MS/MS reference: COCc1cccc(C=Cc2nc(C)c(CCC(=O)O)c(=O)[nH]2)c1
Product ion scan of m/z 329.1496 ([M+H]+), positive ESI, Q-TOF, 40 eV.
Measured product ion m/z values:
[96.0454, 77%]|[142.0661, 75%]|[183.0930, 43%] "C12H11N2+"|[209.1083, 16%] "C14H13N2+"|
[223.1235, 11%] "C15H15N2+"|[235.0876, 37%] "C15H11N2O+"|[236.0949, 25%]|[237.1034, 100%] "C15H13N2O+"|
[251.1188, 95%] "C16H15N2O+"|[279.1136, 15%] "C17H15N2O2+"|[283.1450, 41%] "C17H19N2O2+"|[311.1397, 19%] "C18H19N2O3+"
